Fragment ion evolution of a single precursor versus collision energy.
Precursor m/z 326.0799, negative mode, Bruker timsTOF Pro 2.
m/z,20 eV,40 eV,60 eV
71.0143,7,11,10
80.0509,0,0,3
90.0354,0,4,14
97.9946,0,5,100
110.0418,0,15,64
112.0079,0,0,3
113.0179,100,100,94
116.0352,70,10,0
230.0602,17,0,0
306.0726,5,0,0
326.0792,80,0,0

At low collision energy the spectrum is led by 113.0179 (C4H5N2S-); at high energy, 97.9946 (C3H2N2S-) takes over.
1. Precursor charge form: [M-H]-
2. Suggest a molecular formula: C11H16F3N3O3S
3. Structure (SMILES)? c1(C)csc(NC(=O)N(CCC(F)(F)F)CC(O)CO)n1
